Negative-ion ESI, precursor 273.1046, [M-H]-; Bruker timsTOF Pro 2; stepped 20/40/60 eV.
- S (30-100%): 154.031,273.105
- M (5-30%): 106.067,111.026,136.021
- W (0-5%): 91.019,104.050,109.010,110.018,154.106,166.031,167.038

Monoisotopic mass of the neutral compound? 274.1118
Which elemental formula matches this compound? C15H15FN2O2
Precursor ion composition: C15H14FN2O2-
Main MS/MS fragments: 154.031 C7H5FNO2-; 136.021 C7H3FNO-; 111.026 C6H4FO-; 109.010 C6H2FO-; 106.067 C7H8N-
What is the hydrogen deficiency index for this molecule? 9
Can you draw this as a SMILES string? CC(CNC(=O)c1cc(F)ccc1O)c1ccncc1
